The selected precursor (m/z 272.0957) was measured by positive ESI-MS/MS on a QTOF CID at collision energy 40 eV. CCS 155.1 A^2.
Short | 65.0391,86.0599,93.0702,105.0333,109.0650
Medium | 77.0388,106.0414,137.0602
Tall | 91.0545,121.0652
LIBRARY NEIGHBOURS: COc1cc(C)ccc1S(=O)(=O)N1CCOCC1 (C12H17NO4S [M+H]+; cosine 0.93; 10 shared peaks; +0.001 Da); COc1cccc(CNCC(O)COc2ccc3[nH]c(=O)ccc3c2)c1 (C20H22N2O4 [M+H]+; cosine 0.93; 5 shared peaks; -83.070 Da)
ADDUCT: [M+H]+
CANDIDATE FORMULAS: C12H17NO4S (+2.2 ppm), C15H14ClN3 (+2.9 ppm), C7H18ClN5O2S (+5.3 ppm), C10H14FN5OS (-7.0 ppm); 22 CHNOPSFCl formulas within 10 ppm
FORMULA: C12H17NO4S
DIAGNOSTIC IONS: 77.0388 = phenyl
GROUPS: methoxy, sulfonamide, benzene ring, morpholine
SMILES: COc1ccc(S(=O)(=O)N2CCOCC2)c(C)c1
